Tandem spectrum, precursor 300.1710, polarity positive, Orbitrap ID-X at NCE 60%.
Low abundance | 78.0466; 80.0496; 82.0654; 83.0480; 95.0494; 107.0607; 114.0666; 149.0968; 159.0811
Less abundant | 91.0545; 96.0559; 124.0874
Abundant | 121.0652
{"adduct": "[M+H]+", "formula": "C17H21N3O2", "smiles": "COc1ccc(CC(C)C(=O)Nc2cc(C3CC3)[nH]n2)cc1"}
